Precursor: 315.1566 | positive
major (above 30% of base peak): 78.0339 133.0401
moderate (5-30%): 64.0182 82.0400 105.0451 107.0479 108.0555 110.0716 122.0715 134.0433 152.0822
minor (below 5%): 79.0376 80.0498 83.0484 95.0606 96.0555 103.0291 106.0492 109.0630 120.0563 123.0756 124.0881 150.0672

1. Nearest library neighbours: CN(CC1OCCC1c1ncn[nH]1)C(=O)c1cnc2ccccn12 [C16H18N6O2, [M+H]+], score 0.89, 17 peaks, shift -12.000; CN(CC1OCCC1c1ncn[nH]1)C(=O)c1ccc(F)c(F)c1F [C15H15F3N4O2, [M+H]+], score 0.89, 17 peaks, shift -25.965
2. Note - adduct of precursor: [M+H]+
3. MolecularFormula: C15H18N6O2
4. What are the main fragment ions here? 133.0401 C7H5N2O+, 105.0451 C6H5N2+, 78.0339 C5H4N+
5. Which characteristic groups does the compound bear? amide, nitrile
6. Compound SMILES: CN(CC1OCCC1c1ncn[nH]1)C(=O)c1ccc(C#N)n1C
7. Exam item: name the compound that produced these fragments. 5-cyano-N,1-dimethyl-N-{[(2S,3S)-3-(1H-1,2,4-triazol-5-yl)oxolan-2-yl]methyl}-1H-pyrrole-2-carboxamide
8. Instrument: Bruker timsTOF Pro 2
9. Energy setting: 60 eV
10. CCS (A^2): 177.7
